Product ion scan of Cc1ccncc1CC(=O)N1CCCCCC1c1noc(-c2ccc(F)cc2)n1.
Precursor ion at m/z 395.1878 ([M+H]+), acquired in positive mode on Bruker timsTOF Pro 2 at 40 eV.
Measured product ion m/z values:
strong (>30%): 98.0969 [C6H12N+]
medium (5-30%): 134.0607 123.0247 106.0656 [C7H8N+]
weak (<5%): 395.1888 [C22H24FN4O2+]
Ion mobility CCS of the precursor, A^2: 202.1
